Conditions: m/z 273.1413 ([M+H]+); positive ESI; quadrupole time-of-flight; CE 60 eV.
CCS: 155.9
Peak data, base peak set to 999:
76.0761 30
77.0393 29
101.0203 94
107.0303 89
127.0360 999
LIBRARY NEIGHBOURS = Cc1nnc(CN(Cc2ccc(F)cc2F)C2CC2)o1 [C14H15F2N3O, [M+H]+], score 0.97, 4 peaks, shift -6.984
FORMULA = C13H18F2N2O2
FRAGMENTS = 127.0360 C7H5F2+; 76.0761 C3H10NO+
SMILES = CC(CO)NC(=O)NCC(C)c1ccc(F)c(F)c1
NAME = 1-[2-(3,4-difluorophenyl)propyl]-3-(1-hydroxypropan-2-yl)urea
